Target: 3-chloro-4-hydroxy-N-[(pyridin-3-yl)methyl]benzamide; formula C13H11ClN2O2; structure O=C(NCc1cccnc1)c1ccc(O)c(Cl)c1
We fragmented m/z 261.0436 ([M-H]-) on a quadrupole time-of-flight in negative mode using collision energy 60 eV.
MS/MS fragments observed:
Abundant, 30-100%: [126.9957, 125.9876]
Less abundant, 5-30%: [151.9909, 97.9930, 91.0190]
Low abundance, 0-5%: [116.0489, 92.0366, 78.0349]
Collision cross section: 162.8
